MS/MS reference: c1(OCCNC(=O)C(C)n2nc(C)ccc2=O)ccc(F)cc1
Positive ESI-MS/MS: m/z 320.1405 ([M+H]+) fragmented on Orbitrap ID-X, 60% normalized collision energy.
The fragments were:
68.049 25 C4H6N+
91.054 402 C7H7+
96.044 26 C5H6NO+
109.076 20 C6H9N2+
111.055 99 C5H7N2O+
137.071 999 C7H9N2O+
